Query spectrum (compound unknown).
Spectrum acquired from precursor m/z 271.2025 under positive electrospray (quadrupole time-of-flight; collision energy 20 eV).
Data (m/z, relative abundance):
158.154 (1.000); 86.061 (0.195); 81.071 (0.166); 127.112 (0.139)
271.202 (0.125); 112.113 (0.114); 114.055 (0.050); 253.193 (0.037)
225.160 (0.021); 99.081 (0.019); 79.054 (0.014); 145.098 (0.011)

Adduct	[M+H]+
Formula	C14H26N2O3
Smiles	CCOC1CC(N(C)C(=O)C2(N)CC(O)C2)C1(C)C
